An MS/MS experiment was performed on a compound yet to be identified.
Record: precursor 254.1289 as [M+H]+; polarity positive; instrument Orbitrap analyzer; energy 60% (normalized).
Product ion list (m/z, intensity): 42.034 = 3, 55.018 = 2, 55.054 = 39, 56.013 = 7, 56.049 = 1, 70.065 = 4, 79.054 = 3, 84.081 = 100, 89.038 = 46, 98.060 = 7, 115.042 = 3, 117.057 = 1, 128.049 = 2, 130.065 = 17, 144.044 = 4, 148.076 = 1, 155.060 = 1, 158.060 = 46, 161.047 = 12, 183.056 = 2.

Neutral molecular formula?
C15H15N3O
Enter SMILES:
N#CCn1c(C(=O)N2CCCC2)cc2ccccc21
